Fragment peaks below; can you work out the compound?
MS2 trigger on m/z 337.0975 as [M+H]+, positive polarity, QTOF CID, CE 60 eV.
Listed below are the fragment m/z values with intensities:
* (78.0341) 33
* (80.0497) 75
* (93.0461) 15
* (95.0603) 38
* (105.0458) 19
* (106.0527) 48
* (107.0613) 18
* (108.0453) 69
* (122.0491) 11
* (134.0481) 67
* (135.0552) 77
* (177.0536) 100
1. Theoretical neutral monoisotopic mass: 336.0892
2. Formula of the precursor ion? C14H17N4O4S+
3. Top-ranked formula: C14H16N4O4S
4. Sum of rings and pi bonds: 9
5. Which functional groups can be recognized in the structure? sulfonamide, pyridine, pyrimidine
6. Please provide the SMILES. C=CCN(CC=C)S(=O)(=O)c1cnc2c(c1)c(=O)[nH]c(=O)n2C
